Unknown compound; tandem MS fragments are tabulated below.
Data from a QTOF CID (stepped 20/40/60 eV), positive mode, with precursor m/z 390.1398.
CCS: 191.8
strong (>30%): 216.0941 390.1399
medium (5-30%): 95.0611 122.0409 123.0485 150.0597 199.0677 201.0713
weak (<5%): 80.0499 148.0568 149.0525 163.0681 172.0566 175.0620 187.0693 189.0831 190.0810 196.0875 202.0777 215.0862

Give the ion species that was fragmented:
[M+H]+
Predicted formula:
C18H20FN5O2S
Identify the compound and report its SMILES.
CC(C)n1cc(S(=O)(=O)Nc2c(-c3cccc(F)c3)n[nH]c2C2CC2)cn1
